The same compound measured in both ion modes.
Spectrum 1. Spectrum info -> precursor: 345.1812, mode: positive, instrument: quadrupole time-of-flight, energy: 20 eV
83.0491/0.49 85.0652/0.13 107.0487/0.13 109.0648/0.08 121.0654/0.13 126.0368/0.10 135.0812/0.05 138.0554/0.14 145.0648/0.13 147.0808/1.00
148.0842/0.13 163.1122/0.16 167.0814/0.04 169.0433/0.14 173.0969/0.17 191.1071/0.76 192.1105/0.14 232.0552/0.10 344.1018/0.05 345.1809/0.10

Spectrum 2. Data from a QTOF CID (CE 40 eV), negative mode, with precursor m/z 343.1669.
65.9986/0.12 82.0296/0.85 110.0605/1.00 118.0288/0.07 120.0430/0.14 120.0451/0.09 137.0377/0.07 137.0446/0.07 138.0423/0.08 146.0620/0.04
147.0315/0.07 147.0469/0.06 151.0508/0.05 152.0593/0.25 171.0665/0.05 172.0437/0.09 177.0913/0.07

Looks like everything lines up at 344.1739 from 345.1812 as [M+H]+, 344.1742 from 343.1669 as [M-H]- neutral.
Q: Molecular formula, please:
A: C19H24N2O4
Q: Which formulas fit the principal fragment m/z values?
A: from the [M+H]+ precursor, 191.1071 C12H15O2+; 173.0969 C12H13O+; 163.1122 C11H15O+; 147.0808 C10H11O+; 83.0491 C5H7O+
Q: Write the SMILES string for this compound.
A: CCc1noc(C)c1C(=O)NCc1ccc(OCC2CCCO2)cc1
